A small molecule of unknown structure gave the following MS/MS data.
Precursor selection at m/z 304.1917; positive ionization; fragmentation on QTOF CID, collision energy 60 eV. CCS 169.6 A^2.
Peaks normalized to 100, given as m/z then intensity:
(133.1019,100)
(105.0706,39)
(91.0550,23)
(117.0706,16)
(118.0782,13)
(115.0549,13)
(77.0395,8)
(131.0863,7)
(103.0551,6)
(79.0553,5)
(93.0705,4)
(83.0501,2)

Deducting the [M+H]+ adduct from the precursor gives 304.1917 - 1.0073 = 303.1844 Da.
Elemental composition C18H25NO3 (+3.2 ppm, RDBE 7), picked from 12 formulas within 10 ppm.
Sub-formulas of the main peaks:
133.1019 C10H13+, loss of C8H13NO3
131.0863 C10H11+, loss of C8H15NO3
118.0782 C9H10+, loss of C9H16NO3
117.0706 C9H9+, loss of C9H17NO3
115.0549 C9H7+, loss of C9H19NO3
105.0706 C8H9+, loss of C10H17NO3
103.0551 C8H7+, loss of C10H19NO3
91.0550 C7H7+, loss of C11H19NO3; benzyl/tropylium
77.0395 C6H5+, loss of C12H21NO3; phenyl
ID: Cc1cc(C)c(CC(=O)N2CCOCC23CCOC3)c(C)c1  FORMULA: C18H25NO3
